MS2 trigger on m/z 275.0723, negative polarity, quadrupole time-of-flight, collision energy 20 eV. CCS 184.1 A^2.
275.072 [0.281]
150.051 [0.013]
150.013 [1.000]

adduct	[M-H]-
neutral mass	276.0793
formula	C11H12N6OS
fragments	150.013 C6H4N3S-
smiles	COCc1nnc(CNc2ncnc3sccc23)[nH]1
